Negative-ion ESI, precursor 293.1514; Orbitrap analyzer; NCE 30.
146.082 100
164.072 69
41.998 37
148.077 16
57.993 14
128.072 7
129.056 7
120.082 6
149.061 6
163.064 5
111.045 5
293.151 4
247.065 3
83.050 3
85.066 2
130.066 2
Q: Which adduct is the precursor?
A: [M-H]-
Q: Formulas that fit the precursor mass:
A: C8H22N8O2S (+0.1 ppm), C8H19F5N6 (-1.6 ppm), C16H18N6 (-2.1 ppm), C15H22N2O4 (+2.4 ppm), C13H24F2N2OS (+3.2 ppm); 11 CHNOPSFCl formulas within 5 ppm
Q: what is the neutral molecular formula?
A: C15H22N2O4
Q: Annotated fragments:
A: 164.072 C9H10NO2-, 146.082 C6H12NO3-, 41.998 CNO-
Q: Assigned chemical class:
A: Benzenoids > Benzene and substituted derivatives > Benzoic acids and derivatives
Q: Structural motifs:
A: amide; benzene ring
Q: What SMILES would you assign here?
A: c1c(C)cc(C)cc1C(=O)NOCCCCCC(=O)NO
